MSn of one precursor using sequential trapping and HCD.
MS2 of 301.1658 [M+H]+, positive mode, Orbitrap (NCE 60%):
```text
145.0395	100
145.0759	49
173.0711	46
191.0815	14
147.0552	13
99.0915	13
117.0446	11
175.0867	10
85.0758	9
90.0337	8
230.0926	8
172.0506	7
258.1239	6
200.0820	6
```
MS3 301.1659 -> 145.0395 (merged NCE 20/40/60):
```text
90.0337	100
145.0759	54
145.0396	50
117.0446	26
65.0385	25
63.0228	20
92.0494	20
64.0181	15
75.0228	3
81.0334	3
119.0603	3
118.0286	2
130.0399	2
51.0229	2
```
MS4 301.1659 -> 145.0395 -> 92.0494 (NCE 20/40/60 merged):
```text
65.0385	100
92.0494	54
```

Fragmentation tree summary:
C16H21N4O2+ -(C8H16N2O)-> C8H5N2O+
Q: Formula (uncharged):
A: C16H20N4O2
Q: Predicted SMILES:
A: CCn1c(=O)c(C(=O)N2CCN(C)CC2)nc2ccccc21
Q: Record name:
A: 1-ETHYL-3-(4-METHYLPIPERAZINE-1-CARBONYL)-1,2-DIHYDROQUINOXALIN-2-ONE
